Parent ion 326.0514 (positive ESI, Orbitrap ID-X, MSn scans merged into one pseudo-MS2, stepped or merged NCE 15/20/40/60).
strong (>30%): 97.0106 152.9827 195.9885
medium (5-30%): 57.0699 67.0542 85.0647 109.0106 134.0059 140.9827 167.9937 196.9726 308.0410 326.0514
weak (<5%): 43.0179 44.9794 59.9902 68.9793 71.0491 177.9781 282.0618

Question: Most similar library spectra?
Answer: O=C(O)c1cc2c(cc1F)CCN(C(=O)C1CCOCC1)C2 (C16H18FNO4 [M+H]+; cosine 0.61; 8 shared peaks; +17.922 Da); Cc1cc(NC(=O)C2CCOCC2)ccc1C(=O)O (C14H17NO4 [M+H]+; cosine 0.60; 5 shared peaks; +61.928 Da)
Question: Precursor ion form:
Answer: [M+H]+
Question: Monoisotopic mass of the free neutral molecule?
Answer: 325.0442
Question: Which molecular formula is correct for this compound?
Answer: C14H15NO4S2
Question: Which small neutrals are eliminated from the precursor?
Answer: H2O (water) to 308.0410
Question: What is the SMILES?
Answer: O1CCCCC1C(=O)NCc1c(C(=O)O)sc2ccsc12
